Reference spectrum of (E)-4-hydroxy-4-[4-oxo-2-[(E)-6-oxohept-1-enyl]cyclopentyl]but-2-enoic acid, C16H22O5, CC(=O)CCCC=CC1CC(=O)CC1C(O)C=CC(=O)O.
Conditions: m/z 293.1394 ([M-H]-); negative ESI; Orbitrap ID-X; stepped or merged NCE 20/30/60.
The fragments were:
strong (30-100%): 57.034 [C3H5O-]; 101.024 [C4H5O3-]
medium (5-30%): 95.050 [C6H7O-]; 121.066 [C8H9O-]; 161.097 [C11H13O-]; 193.123 [C12H17O2-]; 231.138 [C15H19O2-]; 293.138 [C16H21O5-]
weak (0-5%): 81.034 [C5H5O-]; 99.008 [C4H3O3-]; 249.148 [C15H21O3-]
